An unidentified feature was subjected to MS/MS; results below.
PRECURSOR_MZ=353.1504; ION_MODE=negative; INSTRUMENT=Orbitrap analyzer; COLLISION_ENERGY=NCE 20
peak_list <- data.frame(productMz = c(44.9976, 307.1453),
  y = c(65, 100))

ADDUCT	[M+HCOO]-
FORMULA	C19H20N2O2
SMILES	CCN(C(=O)c1cccc(NC(=O)C2CC2)c1)c1ccccc1
